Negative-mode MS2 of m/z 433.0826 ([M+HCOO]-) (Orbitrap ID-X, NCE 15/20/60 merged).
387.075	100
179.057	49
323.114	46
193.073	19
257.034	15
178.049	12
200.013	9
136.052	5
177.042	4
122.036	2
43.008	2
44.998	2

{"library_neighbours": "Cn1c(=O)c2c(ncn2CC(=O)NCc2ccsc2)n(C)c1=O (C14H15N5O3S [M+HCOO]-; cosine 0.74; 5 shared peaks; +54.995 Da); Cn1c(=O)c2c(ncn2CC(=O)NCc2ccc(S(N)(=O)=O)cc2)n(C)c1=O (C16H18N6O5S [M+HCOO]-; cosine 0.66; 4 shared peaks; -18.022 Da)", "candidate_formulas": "C17H16N4O5S (+0.7 ppm), C13H19ClF2N2O7 (-1.3 ppm), C20H21ClN2S2 (+2.4 ppm), C19H18Cl2N4O (-3.5 ppm); 96 CHNOPSFCl formulas within 5 ppm", "formula": "C17H16N4O5S", "fragments": "387.075 C17H15N4O5S-, 193.073 C8H9N4O2-, 179.057 C7H7N4O2-", "neutral_losses": "CH2O2 (formic acid from the adduct) to 387.075", "rdbe": "12", "smiles": "Cn1c(=O)c2c(nc(S(C)(=O)=O)n2C)n(CC#Cc2cccc(O)c2)c1=O"}
